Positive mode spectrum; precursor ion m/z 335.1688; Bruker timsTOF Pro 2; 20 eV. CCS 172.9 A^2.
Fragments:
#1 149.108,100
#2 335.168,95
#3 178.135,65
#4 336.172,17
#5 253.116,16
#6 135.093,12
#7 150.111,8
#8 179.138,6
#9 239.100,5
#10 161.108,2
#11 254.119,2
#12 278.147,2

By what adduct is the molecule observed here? [M+H]+. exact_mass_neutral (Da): 334.1605. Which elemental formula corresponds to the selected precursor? C17H21F2N4O+. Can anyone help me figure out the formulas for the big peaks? 253.116 C13H15F2N2O+, 239.100 C12H13F2N2O+. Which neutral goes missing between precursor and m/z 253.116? C4H6N2. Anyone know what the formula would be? C17H20F2N4O. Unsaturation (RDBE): 9. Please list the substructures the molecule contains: amide; tertiary amine; benzene ring; piperidine; pyrazole; aryl fluoride. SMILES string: Cn1nccc1C1CCCCN1CC(=O)Nc1c(F)cccc1F.
